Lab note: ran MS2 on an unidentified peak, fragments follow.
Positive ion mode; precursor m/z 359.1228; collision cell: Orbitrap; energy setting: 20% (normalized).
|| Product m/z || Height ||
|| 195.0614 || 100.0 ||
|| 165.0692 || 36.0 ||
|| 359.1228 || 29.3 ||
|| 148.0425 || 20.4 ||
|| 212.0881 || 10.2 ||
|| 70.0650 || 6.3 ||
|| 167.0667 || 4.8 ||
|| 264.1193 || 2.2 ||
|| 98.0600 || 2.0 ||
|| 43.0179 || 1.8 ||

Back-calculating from [M+H]+, 359.1228 - 1.0073 yields a neutral mass of 358.1155 Da.
Filtering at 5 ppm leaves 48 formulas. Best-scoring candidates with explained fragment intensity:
C10H22N4O8S -0.9 ppm, 100%
C16H20F2N2O3S -2.1 ppm, 100%
C14H14F4N6O -2.8 ppm, 100%
C10H22N4O8S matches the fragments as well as C16H20F2N2O3S; still, the formula is C16H20F2N2O3S (-2.1 ppm, RDBE 7).
What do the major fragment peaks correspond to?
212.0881 C11H12F2NO+, loss of C5H9NO2S
195.0614 C11H9F2O+, loss of C5H12N2O2S
165.0692 C5H13N2O2S+, loss of C11H8F2O
148.0425 C5H10NO2S+, loss of C11H11F2NO
70.0650 C4H8N+, loss of C12H13F2NO3S
Fragment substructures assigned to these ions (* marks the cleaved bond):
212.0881 *NC(=O)C1CC1(C)c1ccc(F)c(F)c1
195.0614 *C(=O)C1CC1(C)c1ccc(F)c(F)c1
165.0692 *NC1CC(NS(C)(=O)=O)C1
148.0425 *C1CC(NS(C)(=O)=O)C1
Answer: C16H20F2N2O3S, CC1(c2ccc(F)c(F)c2)CC1C(=O)NC1CC(NS(C)(=O)=O)C1
